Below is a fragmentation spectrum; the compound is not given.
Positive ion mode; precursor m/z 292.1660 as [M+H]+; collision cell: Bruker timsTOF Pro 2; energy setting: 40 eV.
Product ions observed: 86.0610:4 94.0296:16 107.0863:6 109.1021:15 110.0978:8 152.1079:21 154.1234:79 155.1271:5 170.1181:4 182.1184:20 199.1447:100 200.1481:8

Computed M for [M+H]+: 292.1660 - 1.0073 = 291.1587
Note: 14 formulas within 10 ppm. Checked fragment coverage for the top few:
C15H21N3O3 +1.5 ppm, 96%
C12H22FN3O4 -2.4 ppm, 90%
C9H22N7O2P +5.0 ppm, 96%
Rather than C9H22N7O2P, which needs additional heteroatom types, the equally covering C15H21N3O3 is selected (+1.5 ppm, RDBE 7).
The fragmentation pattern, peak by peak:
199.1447 C10H19N2O2+, loss of C5H3NO
182.1184 C10H16NO2+, loss of C5H6N2O
154.1234 C9H16NO+, loss of C6H6N2O2
152.1079 C9H14NO+, loss of C6H8N2O2
110.0978 C7H12N+, loss of C8H10N2O3
109.1021 C8H13+, loss of C7H9N3O3
107.0863 C8H11+, loss of C7H11N3O3
94.0296 C5H4NO+, loss of C10H18N2O2
86.0610 C4H8NO+, loss of C11H14N2O2
Fragment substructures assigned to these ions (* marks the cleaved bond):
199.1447 *N1CCC(C2CCC(C(N)=O)O2)CC1
154.1234 *C1CCC(C2CCN(*)CC2)O1
152.1079 *C1CCC(C2CCN(*)CC2)O1
94.0296 *C(=O)c1ccc[nH]1
Identity: (2R,5S)-5-[1-(1H-pyrrole-2-carbonyl)piperidin-4-yl]oxolane-2-carboxamide, C15H21N3O3, structure C(N)(=O)C1CCC(C2CCN(C(=O)c3ccc[nH]3)CC2)O1.
